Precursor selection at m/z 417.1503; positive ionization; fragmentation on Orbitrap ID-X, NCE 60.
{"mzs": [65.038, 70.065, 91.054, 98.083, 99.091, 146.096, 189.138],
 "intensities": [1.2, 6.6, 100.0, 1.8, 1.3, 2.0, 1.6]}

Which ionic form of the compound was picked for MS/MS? [M+H]+. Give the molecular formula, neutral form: C19H21FN6O2S. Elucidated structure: O=S(=O)(Cc1ccccc1)N1CCN(Cc2nnnn2-c2cccc(F)c2)CC1.
